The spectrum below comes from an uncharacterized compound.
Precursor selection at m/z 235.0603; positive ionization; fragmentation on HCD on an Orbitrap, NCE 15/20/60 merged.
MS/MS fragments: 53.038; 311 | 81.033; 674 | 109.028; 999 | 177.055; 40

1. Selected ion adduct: [M+H]+
2. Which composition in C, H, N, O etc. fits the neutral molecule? C12H10O5
3. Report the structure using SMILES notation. O=Cc1ccc(COCc2ccc(C=O)o2)o1
4. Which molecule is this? Cirsiumaldehyde
